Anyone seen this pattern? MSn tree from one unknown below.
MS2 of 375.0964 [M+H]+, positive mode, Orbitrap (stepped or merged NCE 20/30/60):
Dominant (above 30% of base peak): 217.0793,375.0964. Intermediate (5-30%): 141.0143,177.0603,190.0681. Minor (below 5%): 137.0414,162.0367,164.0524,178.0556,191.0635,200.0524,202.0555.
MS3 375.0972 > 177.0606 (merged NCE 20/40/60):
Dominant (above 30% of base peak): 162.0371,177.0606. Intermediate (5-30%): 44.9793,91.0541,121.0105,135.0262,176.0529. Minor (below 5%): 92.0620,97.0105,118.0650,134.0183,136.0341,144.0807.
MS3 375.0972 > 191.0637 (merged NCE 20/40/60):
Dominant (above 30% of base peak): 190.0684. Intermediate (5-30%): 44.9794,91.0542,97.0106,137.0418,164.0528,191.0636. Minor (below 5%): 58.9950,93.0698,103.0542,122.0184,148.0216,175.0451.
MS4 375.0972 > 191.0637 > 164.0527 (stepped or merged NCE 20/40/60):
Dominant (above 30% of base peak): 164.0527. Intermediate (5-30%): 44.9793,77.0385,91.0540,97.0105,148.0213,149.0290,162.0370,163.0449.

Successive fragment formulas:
C19H17F2N2O2S+ -(C9H6F2O2)-> C10H11N2S+ -(CHN)-> C9H10NS+
Q: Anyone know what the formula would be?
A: C19H16F2N2O2S
Q: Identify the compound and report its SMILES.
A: Cc1ccc(C)c2sc(N3CC(OC(=O)c4c(F)cccc4F)C3)nc12
